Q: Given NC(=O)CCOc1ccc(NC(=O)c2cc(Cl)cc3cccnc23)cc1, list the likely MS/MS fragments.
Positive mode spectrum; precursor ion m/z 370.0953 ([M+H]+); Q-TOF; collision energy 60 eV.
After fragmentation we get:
126.0342,12.1 (C9H4N+)
127.0420,30.1 (C9H5N+)
162.0113,100.0 (C9H5ClN+)
189.0217,4.3 (C10H6ClN2+)
190.0061,33.9 (C10H5ClNO+)
281.0486,12.0 (C16H10ClN2O+)
